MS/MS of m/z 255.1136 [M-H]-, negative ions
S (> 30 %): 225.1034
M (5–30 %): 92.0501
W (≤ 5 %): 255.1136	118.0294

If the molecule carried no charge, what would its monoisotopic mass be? 256.1212. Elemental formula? C15H16N2O2. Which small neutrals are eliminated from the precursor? CH2O (formaldehyde) to 225.1034. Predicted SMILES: O=C(Cc1cccnc1)NC(CO)c1ccccc1. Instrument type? Orbitrap ID-X. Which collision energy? merged NCE 15/20/60.
